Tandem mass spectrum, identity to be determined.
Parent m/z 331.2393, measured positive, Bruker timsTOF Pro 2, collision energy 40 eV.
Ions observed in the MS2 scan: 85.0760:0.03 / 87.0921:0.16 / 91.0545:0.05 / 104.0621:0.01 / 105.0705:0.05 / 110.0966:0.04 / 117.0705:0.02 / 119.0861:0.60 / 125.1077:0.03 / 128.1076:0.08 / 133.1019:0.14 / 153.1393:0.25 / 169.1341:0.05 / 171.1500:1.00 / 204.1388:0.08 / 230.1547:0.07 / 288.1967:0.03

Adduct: [M+H]+
Neutral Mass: 330.2307
Precursor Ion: C20H31N2O2+
Fragments: 171.1500 C9H19N2O+, 153.1393 C9H17N2+, 119.0861 C9H11+
Diagnostic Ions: 91.0545 = benzyl/tropylium
Formula: C20H30N2O2
Rdbe: 7
Groups: amide, alcohol, tertiary amine, benzene ring, piperazine
Smiles: CCc1ccc(CCC(=O)N2CCN(C3CCCC3O)CC2)cc1
Name: 3-(4-ethylphenyl)-1-[4-(2-hydroxycyclopentyl)piperazin-1-yl]propan-1-one
